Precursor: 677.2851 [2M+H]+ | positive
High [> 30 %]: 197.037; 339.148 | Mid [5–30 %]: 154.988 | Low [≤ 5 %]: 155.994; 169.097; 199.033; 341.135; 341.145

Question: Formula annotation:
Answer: C17H23ClN2O3
Question: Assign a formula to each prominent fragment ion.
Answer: 339.148 C17H24ClN2O3+, 197.037 C10H10ClO2+
Question: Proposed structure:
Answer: CNC(=O)C1(C)CCN(C(=O)c2ccc(OC(C)C)cc2Cl)C1
Question: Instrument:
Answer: Bruker timsTOF Pro 2
Question: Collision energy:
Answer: 40 eV
Question: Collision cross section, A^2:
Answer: 265.6
